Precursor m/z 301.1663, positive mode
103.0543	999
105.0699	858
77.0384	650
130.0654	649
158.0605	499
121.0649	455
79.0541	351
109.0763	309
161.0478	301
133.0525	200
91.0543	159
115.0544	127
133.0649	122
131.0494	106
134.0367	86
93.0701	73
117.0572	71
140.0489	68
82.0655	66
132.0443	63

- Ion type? [M+H]+
- What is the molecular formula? C16H20N4O2
- Assigned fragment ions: 158.0605 C10H8NO+; 130.0654 C9H8N+; 105.0699 C8H9+; 103.0543 C8H7+; 77.0384 C6H5+
- Which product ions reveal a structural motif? 91.0543 = benzyl/tropylium, 77.0384 = phenyl
- Anyone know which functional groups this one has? phenol, urea, benzene ring, pyrazole
- Annotated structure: Cn1cc(CCNC(=O)N2CCc3ccc(O)cc3C2)cn1
- Instrument: Bruker timsTOF Pro 2
- Collision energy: 60 eV
- CCS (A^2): 159.8
